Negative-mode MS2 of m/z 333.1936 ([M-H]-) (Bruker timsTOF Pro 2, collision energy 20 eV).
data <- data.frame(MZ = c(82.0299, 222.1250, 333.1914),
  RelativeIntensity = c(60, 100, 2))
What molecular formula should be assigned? C17H26N4O3. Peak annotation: 222.1250 C11H16N3O2-, 82.0299 C4H4NO-. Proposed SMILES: Cc1cc(CNC(=O)C2CCCN(C(=O)NC3CCCC3)C2)no1.
